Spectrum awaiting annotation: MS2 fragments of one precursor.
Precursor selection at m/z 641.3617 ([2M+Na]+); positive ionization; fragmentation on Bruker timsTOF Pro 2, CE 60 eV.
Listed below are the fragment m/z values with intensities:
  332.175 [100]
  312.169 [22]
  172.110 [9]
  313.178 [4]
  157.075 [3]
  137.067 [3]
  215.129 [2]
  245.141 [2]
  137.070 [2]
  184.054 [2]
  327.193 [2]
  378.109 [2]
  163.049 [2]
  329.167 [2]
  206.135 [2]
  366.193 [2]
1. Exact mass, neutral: 309.1853
2. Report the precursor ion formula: C32H48F2N6NaO4+
3. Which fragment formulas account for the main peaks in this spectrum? 332.175 C16H24FN3NaO2+; 157.075 C5H11FN2NaO+
4. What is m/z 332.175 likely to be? C16H24FN3NaO2+
5. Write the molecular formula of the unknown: C16H24FN3O2
6. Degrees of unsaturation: 6
7. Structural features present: amide; urea; benzene ring
8. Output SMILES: Cc1cccc(C(C)CNC(=O)NC(C)C(=O)NCCF)c1
